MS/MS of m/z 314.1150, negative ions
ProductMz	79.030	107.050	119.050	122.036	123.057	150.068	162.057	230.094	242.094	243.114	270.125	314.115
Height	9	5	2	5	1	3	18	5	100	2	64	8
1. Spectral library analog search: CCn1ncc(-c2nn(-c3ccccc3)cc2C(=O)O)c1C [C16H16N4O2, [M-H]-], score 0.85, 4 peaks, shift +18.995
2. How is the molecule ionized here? [M-H]-
3. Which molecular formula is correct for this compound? C16H17N3O4
4. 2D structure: CCOc1cccc(CCNC(=O)c2cnc(C(=O)O)cn2)c1
5. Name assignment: 5-{[2-(3-ethoxyphenyl)ethyl]carbamoyl}pyrazine-2-carboxylic acid
6. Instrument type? Bruker timsTOF Pro 2
7. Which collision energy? 20/40/60 eV combined
8. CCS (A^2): 177.3
